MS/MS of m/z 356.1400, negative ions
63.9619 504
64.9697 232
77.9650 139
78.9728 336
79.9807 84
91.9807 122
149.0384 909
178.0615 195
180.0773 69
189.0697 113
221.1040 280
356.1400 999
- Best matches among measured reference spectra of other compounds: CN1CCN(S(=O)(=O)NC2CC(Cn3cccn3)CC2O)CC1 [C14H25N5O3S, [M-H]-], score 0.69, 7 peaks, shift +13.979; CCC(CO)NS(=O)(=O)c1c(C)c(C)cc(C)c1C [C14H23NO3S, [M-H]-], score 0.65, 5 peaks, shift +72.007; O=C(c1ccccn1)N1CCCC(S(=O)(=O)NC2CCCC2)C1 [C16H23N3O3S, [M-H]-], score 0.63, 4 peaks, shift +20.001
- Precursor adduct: [M-H]-
- Exact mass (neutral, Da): 357.1471
- What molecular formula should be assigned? C14H23N5O4S
- Which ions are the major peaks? 149.0384 C4H9N2O2S-, 78.9728 HNO2S-, 63.9619 O2S-
- Structure, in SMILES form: Cn1c(N2CCC(NS(=O)(=O)N3CCCC3)C2)cc(=O)n(C)c1=O
- Instrument: Orbitrap ID-X
- Energy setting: stepped or merged NCE 20/30/60
